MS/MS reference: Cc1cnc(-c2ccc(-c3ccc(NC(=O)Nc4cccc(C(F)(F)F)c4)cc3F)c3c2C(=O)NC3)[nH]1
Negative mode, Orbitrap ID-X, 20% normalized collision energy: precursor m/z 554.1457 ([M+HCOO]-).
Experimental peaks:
mz = 321.115 347.093 508.139
Abund = 999 522 138
